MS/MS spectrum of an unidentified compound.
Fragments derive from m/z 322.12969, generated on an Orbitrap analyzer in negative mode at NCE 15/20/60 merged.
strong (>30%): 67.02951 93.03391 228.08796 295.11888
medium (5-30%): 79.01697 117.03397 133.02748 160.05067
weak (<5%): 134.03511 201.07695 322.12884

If [M-H]- is correct, the neutral compound is 322.12969 + 1.0073 = 323.1370 Da.
18 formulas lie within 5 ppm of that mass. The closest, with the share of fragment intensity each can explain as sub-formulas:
C12H17F4N5O +0.1 ppm, 67%
C9H21N7O4S -1.9 ppm, 75%
C17H17N5O2 -3.9 ppm, 100%
C9H19ClFN9O -4.8 ppm, 91%
Since C17H17N5O2 explains more fragment intensity than any rival, it was chosen (-3.9 ppm, RDBE 12).
Proposed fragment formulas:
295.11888 C16H15N4O2-, loss of hydrogen cyanide (CHN)
228.08796 C11H10N5O-, loss of C6H6O
160.05067 C8H6N3O-, loss of C9H10N2O
93.03391 C6H5O-, loss of C11H11N5O
67.02951 C3H3N2-, loss of C14H13N3O2
Substructure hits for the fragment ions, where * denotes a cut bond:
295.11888 *c1nc(COc2ccccc2)oc1NCCCn1ccnc1
228.08796 *Cc1nc(C#N)c(NCCCn2ccnc2)o1
160.05067 *CCCNc1oc(C*)nc1C#N
93.03391 *Oc1ccccc1
What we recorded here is 5-{[3-(1H-imidazol-1-yl)propyl]amino}-2-(phenoxymethyl)-1,3-oxazole-4-carbonitrile, with formula C17H17N5O2 and SMILES N#Cc1nc(COc2ccccc2)oc1NCCCn1ccnc1.
